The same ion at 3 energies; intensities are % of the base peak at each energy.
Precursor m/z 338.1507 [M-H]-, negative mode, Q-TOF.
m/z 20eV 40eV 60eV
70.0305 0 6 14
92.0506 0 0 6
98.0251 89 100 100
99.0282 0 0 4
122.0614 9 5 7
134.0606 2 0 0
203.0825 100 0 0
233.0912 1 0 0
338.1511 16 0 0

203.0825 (C11H11N2O2-) rules the low-energy spectrum, and 98.0251 (C4H4NO2-) rules the high-energy one.
Fragments	203.0825 C11H11N2O2-, 98.0251 C4H4NO2-, 70.0305 C3H4NO-
Formula	C19H21N3O3
Smiles	Cc1cc(C)c(CNC(=O)C2CC(=O)N(c3ccccc3)C2)c(=O)[nH]1
Name	N-[(4,6-dimethyl-2-oxo-1,2-dihydropyridin-3-yl)methyl]-5-oxo-1-phenylpyrrolidine-3-carboxamide
